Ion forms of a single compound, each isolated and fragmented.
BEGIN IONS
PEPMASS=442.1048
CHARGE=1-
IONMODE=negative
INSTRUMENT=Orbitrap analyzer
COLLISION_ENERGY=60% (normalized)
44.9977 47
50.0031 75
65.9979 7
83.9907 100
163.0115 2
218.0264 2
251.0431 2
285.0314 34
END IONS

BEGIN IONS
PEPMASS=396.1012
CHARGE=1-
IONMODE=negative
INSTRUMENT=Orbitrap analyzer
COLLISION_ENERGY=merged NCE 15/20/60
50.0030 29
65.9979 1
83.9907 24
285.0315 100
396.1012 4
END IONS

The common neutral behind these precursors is 397.1066 from 442.1048 as [M+HCOO]-, 397.1085 from 396.1012 as [M-H]-.
{"formula": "C18H18F3N3O2S", "fragments": "from the [M+HCOO]- precursor, 285.0314 C12H8F3N2OS-; 50.0031 C3N-", "smiles": "c1ccc(CNC(=O)c2csc(C(=O)NC3CCCC3)n2)cc1C(F)(F)F", "name": "N2-CYCLOPENTYL-N4-{[3-(TRIFLUOROMETHYL)PHENYL]METHYL}-1,3-THIAZOLE-2,4-DICARBOXAMIDE"}
